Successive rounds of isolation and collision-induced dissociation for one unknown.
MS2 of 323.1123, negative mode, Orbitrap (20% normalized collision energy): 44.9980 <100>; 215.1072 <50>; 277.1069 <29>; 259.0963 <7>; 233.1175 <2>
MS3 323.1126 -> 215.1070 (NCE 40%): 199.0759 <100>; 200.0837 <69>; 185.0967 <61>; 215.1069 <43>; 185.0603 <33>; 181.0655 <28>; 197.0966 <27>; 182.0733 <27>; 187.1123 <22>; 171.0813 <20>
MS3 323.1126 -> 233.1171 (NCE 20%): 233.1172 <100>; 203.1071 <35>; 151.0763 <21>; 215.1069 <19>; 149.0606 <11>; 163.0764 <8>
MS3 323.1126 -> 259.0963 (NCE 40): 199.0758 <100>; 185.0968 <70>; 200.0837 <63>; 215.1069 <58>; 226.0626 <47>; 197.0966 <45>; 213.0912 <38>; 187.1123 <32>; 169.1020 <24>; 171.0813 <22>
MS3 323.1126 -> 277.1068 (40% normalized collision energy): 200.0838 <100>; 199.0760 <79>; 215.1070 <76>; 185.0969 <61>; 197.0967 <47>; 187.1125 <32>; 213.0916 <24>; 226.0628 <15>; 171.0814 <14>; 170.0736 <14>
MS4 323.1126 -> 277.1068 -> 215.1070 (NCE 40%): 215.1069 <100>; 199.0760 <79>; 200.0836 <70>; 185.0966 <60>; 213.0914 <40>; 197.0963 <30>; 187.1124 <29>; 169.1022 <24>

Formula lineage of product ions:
C16H19O7- -(C2H4O5)-> C14H15O2-
C16H19O7- -(C2H2O4)-> C14H17O3-
C16H19O7- -(CH4O3)-> C15H15O4-
C16H19O7- -(CH2O2)-> C15H17O5- -(CH2O3)-> C14H15O2-
Precursor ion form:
[M+HCOO]-
Neutral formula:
C15H18O5
Identify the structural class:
Gamma butyrolactones
To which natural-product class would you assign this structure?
Terpenoids / Sesquiterpenoids
SMILES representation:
CC1=C2C(=O)C=C(CO)C2C2OC(=O)C(C)C2C(O)C1
Name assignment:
11beta,13-Dihydrolactucin
